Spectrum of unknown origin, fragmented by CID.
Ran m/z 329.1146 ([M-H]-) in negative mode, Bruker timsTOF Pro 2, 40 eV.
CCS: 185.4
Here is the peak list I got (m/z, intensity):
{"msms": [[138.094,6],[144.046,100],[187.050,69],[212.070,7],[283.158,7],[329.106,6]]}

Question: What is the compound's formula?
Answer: C17H18N2O5
Question: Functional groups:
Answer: carboxylic acid; amide; benzene ring
Question: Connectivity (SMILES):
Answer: O=C(O)CC1(NC(=O)c2coc(-c3ccccc3)n2)CCOCC1
Question: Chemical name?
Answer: 2-[4-(2-phenyl-1,3-oxazole-4-amido)oxan-4-yl]acetic acid
